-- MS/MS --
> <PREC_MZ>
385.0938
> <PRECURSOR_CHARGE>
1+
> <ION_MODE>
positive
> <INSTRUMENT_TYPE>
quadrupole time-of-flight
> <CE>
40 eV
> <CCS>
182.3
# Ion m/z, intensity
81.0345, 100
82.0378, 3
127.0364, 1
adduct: [M+H]+
candidate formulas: C15H26Cl2N2OS2 (+0.4 ppm), C22H8N8 (-1.7 ppm), C19H14F2N4OS (+2.3 ppm), C13H18F6O4S (+9.2 ppm); 185 CHNOPSFCl formulas within 10 ppm
formula: C19H14F2N4OS
smiles: Fc1ccc(CSc2nnc(-c3ccccn3)n2Cc2ccco2)cc1F
